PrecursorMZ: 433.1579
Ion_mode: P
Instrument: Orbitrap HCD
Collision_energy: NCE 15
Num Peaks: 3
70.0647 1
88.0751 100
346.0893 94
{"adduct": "[M+H]+", "neutral_mass": "432.1508", "candidate_formulas": "C25H24N2O3S (-0.3 ppm), C11H26Cl2N10O4 (-2.2 ppm), C18H30ClN4O2PS (-2.2 ppm); 106 CHNOPSFCl formulas within 5 ppm", "formula": "C25H24N2O3S", "smiles": "O=C(Nc1ccccc1C(=O)N1CCOCC1)c1ccc(CSc2ccccc2)cc1"}
